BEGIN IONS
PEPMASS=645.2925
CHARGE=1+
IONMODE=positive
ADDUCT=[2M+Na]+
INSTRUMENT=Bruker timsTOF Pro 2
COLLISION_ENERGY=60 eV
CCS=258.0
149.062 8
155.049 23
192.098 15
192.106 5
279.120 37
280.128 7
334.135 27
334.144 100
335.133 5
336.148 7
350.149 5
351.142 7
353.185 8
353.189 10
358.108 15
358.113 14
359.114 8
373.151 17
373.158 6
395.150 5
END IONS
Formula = C19H21NO3
Fragments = 192.106 C11H14NO2+; 149.062 C9H9O2+
Smiles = COCc1ccc(C(=O)N2CCOCC2c2ccccc2)cc1
